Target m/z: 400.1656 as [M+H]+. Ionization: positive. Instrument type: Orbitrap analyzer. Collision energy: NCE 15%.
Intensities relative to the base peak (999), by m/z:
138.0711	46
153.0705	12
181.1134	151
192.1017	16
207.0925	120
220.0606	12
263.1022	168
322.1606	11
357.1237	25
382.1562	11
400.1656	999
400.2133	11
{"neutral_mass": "399.1594", "precursor_ion": "C21H23FN3O4+", "fragments": "263.1022 C13H15N2O4+; 207.0925 C11H12FN2O+; 181.1134 C10H14FN2+; 138.0711 C8H9FN+", "formula": "C21H22FN3O4", "rdbe": "12", "groups": "amide, aniline nitrogen, benzene ring, piperazine, aryl fluoride", "smiles": "CC1(C)Oc2ccc(NC(=O)C(=O)N3CCN(c4ccc(F)cc4)CC3)cc2O1"}
